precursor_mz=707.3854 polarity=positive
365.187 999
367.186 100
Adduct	[2M+Na]+
Neutral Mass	342.1977
Formula	C17H30N2O3S
Instrument	Bruker timsTOF Pro 2
Collision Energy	40 eV
Ccs	253.3
